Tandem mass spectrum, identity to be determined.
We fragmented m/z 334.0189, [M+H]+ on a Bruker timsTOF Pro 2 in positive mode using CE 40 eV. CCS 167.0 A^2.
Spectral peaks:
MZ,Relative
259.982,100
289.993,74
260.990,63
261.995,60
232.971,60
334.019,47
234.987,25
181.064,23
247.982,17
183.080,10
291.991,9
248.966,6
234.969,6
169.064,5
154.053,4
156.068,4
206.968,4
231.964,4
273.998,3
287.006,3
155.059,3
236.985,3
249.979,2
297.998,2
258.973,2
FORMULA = C14H12BrN3O2
SMILES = N#Cc1cnc2c(Br)cccc2c1N1CC(O)C(O)C1
NAME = 8-bromo-4-(3,4-dihydroxypyrrolidin-1-yl)quinoline-3-carbonitrile
